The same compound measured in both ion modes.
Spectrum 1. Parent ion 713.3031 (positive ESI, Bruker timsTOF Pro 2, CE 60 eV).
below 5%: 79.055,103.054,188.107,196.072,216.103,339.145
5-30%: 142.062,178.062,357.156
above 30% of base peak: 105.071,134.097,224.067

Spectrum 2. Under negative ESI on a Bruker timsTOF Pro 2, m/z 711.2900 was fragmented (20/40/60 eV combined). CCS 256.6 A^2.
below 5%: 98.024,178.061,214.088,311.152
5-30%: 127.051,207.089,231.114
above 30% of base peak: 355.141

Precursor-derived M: 356.1479 from 713.3031 as [2M+H]+; 356.1486 from 711.2900 as [2M-H]-.
Question: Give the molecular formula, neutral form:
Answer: C18H20N4O4
Question: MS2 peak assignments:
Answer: from the [2M-H]- precursor, 355.141 C18H19N4O4-; 311.152 C17H19N4O2-; 231.114 C13H15N2O2-; 207.089 C9H11N4O2-; 127.051 C5H7N2O2-
Question: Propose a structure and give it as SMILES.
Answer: O=C(O)Cn1ccc(NC(=O)C2CC(=O)N(CCc3ccccc3)C2)n1
